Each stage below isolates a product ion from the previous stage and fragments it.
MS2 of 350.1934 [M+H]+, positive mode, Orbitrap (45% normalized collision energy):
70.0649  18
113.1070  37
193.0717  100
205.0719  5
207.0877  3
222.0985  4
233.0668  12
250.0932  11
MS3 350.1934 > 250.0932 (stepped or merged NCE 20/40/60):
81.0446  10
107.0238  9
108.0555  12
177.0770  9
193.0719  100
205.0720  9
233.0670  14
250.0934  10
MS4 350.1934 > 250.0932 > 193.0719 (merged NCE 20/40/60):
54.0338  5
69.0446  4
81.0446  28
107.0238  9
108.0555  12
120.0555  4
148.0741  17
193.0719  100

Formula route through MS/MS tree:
C15H24N7O3+ -(C5H12N2)-> C10H12N5O3+ -(C2H3NO)-> C8H9N4O2+
Best-fit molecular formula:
C15H23N7O3
Structure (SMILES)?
CN1CCN(Cc2nc3c(c(=O)n(C)c(=O)n3C)n2CC(N)=O)CC1
Proposed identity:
2-[1,3-dimethyl-8-[(4-methylpiperazin-1-yl)methyl]-2,6-dioxopurin-7-yl]acetamide
